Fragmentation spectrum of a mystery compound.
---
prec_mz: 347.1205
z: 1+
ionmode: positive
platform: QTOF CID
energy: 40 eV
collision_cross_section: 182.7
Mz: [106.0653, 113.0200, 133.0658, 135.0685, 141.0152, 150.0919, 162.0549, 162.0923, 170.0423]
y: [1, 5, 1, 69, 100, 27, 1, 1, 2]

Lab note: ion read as [M+H]+, so M = 347.1205 - 1.0073 = 346.1132 Da.
88 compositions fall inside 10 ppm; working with C18H16F2N2O3 (+0.9 ppm; RDBE 11).
Assign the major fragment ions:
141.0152 C7H3F2O+, loss of C11H14N2O2
113.0200 C6H3F2+, loss of C12H14N2O3
Substructures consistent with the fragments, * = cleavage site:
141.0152 *C(=O)c1ccc(F)c(F)c1
113.0200 *c1ccc(F)c(F)c1
The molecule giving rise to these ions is CN(C(=O)CNC(=O)c1ccc(F)c(F)c1)c1ccc2c(c1)CCO2 (C18H16F2N2O3).
